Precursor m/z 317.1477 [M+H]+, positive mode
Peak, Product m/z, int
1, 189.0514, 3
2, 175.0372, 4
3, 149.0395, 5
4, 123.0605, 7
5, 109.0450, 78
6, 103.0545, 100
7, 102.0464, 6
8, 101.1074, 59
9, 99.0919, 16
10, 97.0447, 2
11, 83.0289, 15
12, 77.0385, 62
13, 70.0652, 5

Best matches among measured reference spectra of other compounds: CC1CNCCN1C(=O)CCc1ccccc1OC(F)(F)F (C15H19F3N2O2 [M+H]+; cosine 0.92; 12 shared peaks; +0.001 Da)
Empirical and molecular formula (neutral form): C15H19F3N2O2
Annotated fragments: 103.0545 C8H7+; 102.0464 C8H6+; 101.1074 C5H13N2+; 99.0919 C5H11N2+; 77.0385 C6H5+
Annotated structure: CN1CCN(C(=O)CCc2ccccc2OC(F)(F)F)CC1
Instrument: Bruker timsTOF Pro 2
Collision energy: 60 eV
CCS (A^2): 165.0
